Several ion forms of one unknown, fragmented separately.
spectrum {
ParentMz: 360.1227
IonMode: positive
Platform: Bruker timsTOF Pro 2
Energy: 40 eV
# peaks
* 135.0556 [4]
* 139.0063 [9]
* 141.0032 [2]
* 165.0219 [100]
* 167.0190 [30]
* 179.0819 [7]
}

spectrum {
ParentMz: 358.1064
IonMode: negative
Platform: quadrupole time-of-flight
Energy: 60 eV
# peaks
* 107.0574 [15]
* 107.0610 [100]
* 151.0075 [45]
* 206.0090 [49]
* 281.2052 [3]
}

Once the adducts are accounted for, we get 359.1154 from 360.1227 as [M+H]+, 359.1137 from 358.1064 as [M-H]-.
Molecular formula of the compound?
C17H18ClN5O2
Fragmentation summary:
from the [M+H]+ precursor, 179.0819 C9H11N2O2+; 165.0219 C8H6ClN2+; 135.0556 C7H7N2O+
Structure, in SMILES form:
CC1Cc2c(C(=O)NCc3cn4cc(Cl)ccc4n3)n[nH]c2C(C)O1
